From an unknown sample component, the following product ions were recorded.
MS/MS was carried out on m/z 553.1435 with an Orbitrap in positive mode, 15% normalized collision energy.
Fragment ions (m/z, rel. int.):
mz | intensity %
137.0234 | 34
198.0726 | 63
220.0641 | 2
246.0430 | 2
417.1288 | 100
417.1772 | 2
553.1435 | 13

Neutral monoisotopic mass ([M+H]+): 553.1435 - 1.0073 = 552.1362 Da
Against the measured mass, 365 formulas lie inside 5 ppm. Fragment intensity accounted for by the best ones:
C29H24ClF3N4S 0.0 ppm, 100%
C18H23F3N8O7S 0.0 ppm, 100%
C24H24N8O4S2 +0.1 ppm, 100%
C17H26Cl2N10O7 -0.1 ppm, 100%
C28H23ClF2N4O4 -2.5 ppm, 100%
Fragments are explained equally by C28H23ClF2N4O4 and C24H24N8O4S2; identified formula C28H23ClF2N4O4 (-2.5 ppm, RDBE 18).
Sub-formulas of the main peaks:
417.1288 C21H20ClF2N4O+, loss of C7H4O3
198.0726 C10H10F2NO+, loss of C18H14ClN3O3
137.0234 C7H5O3+, loss of C21H19ClF2N4O
Possible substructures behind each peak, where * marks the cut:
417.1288 *N(Cc1ccc(CNC(=O)C(F)F)cc1)c1ccc(-c2nc(Cl)ncc2C)cc1
198.0726 *Cc1ccc(CNC(=O)C(F)F)cc1
137.0234 *C(=O)c1ccc(O)cc1O
Pretty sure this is Cc1cnc(Cl)nc1-c1ccc(N(Cc2ccc(CNC(=O)C(F)F)cc2)C(=O)c2ccc(O)cc2O)cc1 - formula checks out as C28H23ClF2N4O4.
Class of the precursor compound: Benzene and substituted derivatives / Anilides
